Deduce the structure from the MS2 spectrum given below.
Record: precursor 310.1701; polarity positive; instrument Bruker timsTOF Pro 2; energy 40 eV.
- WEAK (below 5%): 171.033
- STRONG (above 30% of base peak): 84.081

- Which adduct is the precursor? [M+H]+
- Molecular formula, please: C14H23N5OS
- Enter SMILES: CC1SCCN(C(=O)c2ncn(C3CCCNC3)n2)C1C
